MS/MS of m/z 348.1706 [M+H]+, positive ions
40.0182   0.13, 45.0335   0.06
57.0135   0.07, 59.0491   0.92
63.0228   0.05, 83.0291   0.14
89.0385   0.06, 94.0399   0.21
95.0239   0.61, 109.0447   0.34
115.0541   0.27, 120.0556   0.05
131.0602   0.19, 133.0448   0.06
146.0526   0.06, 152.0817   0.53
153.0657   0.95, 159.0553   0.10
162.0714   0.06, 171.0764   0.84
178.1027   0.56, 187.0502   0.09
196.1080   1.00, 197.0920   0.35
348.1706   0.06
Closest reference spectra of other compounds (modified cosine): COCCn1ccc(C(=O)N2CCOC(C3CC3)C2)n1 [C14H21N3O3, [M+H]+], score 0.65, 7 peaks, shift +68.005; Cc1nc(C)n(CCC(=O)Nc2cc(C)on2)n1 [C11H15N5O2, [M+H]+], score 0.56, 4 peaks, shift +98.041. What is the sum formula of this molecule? C18H22FN3O3. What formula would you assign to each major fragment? 197.0920 C9H13N2O3+; 196.1080 C9H14N3O2+; 178.1027 C11H13FN+; 153.0657 C7H9N2O2+; 152.0817 C7H10N3O+; 109.0447 C7H6F+; 95.0239 C4H3N2O+; 59.0491 C3H7O+. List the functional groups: amide, methoxy, benzene ring, morpholine, pyrazole, aryl fluoride. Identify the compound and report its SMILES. COCCn1ccc(C(=O)N2CCOC(c3cccc(F)c3)C2C)n1. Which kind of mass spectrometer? Orbitrap ID-X, MSn scans merged into one pseudo-MS2. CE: stepped or merged NCE 20/30/40/60.
